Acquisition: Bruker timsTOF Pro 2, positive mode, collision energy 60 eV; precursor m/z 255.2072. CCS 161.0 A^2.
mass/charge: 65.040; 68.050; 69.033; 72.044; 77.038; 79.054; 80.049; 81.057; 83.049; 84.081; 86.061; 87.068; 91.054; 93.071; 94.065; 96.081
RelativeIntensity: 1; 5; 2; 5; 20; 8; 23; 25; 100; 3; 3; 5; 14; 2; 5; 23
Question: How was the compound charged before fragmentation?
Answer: [M+H]+
Question: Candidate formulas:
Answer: C14H26N2O2 (+1.9 ppm), C7H23FN8O (+8.0 ppm)
Question: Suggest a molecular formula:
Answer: C14H26N2O2
Question: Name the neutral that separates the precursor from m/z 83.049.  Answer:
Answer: C9H20N2O
Question: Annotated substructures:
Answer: amide; secondary amine
Question: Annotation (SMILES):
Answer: CCNC(=O)C(C)(C)CNC1CC2OCCCC12
